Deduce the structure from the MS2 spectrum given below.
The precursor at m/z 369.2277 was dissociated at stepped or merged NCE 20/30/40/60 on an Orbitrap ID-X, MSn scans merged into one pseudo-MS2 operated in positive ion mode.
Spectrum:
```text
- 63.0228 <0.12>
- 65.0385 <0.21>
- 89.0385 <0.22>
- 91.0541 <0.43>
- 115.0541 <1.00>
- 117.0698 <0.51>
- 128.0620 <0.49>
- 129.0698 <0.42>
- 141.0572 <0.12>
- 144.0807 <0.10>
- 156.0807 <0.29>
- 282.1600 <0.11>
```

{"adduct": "[M+H]+", "formula": "C21H28N4O2", "groups": "tertiary amine, nitrile, benzene ring, morpholine", "smiles": "Cc1ccc(C(CNc2oc(C(C)(C)C)nc2C#N)N2CCOCC2)cc1"}
